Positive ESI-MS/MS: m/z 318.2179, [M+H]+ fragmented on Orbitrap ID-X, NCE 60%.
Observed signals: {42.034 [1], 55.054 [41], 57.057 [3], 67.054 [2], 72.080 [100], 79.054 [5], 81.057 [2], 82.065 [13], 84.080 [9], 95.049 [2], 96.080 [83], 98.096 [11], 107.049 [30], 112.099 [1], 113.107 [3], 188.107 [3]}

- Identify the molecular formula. C18H27N3O2
- Compound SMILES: C1CC2(CCN1C(=O)C(N)C(C)C)CNCc1ccccc1O2
